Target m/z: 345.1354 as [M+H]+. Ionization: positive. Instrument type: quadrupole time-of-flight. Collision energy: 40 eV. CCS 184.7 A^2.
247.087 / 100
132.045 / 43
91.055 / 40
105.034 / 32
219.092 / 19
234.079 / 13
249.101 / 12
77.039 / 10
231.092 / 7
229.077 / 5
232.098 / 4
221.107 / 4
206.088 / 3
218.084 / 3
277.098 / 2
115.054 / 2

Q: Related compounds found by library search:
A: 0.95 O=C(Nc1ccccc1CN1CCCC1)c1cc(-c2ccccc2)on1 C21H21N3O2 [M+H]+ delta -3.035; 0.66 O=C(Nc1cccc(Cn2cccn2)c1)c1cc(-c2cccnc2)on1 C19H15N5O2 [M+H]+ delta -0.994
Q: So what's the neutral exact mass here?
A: 344.1273
Q: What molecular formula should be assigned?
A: C20H16N4O2
Q: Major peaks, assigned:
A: 247.087 C16H11N2O+, 219.092 C15H11N2+, 132.045 C8H6NO+, 105.034 C7H5O+, 91.055 C7H7+
Q: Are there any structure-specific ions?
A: 91.055 = benzyl/tropylium, 77.039 = phenyl
Q: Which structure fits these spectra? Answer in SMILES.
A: O=C(Nc1ccccc1Cn1cccn1)c1cc(-c2ccccc2)on1
Q: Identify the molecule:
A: 5-phenyl-N-{2-[(1H-pyrazol-1-yl)methyl]phenyl}-1,2-oxazole-3-carboxamide
